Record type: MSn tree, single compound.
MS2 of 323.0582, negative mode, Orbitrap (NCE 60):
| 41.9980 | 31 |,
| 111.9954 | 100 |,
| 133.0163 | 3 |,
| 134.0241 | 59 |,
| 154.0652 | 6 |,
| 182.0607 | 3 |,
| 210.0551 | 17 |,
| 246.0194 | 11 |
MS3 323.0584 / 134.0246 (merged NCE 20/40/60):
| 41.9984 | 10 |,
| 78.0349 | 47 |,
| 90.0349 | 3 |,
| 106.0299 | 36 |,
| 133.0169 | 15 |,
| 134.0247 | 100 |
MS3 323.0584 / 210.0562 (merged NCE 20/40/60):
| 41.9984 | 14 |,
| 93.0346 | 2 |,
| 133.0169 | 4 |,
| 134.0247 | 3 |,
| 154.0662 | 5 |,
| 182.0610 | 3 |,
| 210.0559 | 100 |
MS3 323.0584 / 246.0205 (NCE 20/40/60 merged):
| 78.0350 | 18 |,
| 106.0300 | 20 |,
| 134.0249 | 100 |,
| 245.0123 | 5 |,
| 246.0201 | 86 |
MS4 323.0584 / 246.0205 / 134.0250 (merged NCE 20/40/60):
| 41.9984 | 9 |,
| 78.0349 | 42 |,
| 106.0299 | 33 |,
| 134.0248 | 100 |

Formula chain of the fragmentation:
C18H12ClN2O2-, minus C11H8ClN gives C7H4NO2-
C18H12ClN2O2-, minus C5H4ClN gives C13H8NO2-
C18H12ClN2O2-, minus C6H5 gives C12H7ClN2O2-, minus C5H3ClN gives C7H4NO2-
What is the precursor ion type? [M-H]-. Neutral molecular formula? C18H13ClN2O2. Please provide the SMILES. O=C(Nc1ccc(Oc2ccccc2)cc1)c1ccnc(Cl)c1.
